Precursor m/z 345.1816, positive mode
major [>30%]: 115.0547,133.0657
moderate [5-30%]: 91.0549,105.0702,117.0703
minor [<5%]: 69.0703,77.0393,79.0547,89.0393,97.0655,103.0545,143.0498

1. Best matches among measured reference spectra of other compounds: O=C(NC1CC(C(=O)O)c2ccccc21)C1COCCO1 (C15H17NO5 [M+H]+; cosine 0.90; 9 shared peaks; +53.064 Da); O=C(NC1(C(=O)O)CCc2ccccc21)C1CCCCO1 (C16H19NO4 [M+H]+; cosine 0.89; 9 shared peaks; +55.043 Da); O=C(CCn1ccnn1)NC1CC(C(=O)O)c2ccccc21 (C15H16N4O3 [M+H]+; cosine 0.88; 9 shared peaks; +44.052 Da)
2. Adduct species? [M+H]+
3. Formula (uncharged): C19H24N2O4
4. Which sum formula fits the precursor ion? C19H25N2O4+
5. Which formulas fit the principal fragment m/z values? 133.0657 C9H9O+; 117.0703 C9H9+; 115.0547 C9H7+; 105.0702 C8H9+; 103.0545 C8H7+; 91.0549 C7H7+; 79.0547 C6H7+; 77.0393 C6H5+
6. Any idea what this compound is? 3-[2-(cyclopentylformamido)propanamido]-2,3-dihydro-1H-indene-1-carboxylic acid
7. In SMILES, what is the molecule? c1ccc2c(c1)C(NC(=O)C(C)NC(=O)C1CCCC1)CC2C(=O)O
8. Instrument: Bruker timsTOF Pro 2
9. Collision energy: 60 eV
10. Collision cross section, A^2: 184.3
